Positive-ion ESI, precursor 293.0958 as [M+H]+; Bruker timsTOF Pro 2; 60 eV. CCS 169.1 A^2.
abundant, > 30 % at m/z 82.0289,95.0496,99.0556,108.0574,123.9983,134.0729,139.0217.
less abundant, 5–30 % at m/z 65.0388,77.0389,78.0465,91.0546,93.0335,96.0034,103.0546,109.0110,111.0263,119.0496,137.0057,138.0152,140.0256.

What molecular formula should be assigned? C14H16N2O3S. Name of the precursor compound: 2-[(4-methoxyphenyl)sulfanyl]-N-(3-methyl-1,2-oxazol-5-yl)propanamide. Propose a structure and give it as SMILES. COc1ccc(SC(C)C(=O)Nc2cc(C)no2)cc1.
